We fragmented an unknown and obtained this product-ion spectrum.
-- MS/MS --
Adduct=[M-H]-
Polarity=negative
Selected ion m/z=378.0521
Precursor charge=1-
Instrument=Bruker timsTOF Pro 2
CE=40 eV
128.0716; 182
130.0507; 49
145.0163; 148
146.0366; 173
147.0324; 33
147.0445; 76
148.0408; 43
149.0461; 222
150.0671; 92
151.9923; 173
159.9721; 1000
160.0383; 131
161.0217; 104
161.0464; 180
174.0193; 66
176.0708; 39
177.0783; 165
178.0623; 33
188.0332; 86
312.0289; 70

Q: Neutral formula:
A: C16H15Cl2N5O2
Q: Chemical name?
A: N-(2,6-dichlorophenyl)-2-[ethyl({3-methyl-[1,2]oxazolo[5,4-d]pyrimidin-4-yl})amino]acetamide
Q: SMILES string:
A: c1(C)noc2ncnc(N(CC)CC(=O)Nc3c(Cl)cccc3Cl)c12
